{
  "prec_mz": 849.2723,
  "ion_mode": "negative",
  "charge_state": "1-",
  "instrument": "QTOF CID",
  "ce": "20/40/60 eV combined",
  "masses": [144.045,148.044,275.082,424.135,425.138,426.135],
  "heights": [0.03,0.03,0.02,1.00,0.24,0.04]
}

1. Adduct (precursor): [2M-H]-
2. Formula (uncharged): C22H23N3O4S
3. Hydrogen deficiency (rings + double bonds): 13
4. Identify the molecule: 2-hydroxy-N-{[2-(piperidine-1-sulfonyl)phenyl]methyl}quinoline-4-carboxamide
5. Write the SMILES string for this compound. O=C(NCc1ccccc1S(=O)(=O)N1CCCCC1)c1cc(O)nc2ccccc12
